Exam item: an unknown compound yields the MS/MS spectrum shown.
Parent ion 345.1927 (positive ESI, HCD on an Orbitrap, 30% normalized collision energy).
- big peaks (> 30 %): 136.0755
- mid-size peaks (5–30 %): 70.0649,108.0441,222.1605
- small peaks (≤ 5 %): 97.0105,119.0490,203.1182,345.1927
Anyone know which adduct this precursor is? [M+H]+. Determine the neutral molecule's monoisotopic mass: 344.1848. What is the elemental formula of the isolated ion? C18H25N4O3+. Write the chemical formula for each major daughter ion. 222.1605 C12H20N3O+, 136.0755 C8H10NO+, 108.0441 C6H6NO+. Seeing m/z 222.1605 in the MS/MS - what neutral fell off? C6H5NO2. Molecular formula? C18H24N4O3. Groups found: tertiary amine, urea, pyridine, pyrrolidine, furan. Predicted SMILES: o1cccc1CNC(=O)NC1CCN(Cc2ccc(OCC)nc2)C1. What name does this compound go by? 3-{1-[(6-ETHOXYPYRIDIN-3-YL)METHYL]PYRROLIDIN-3-YL}-1-[(FURAN-2-YL)METHYL]UREA.
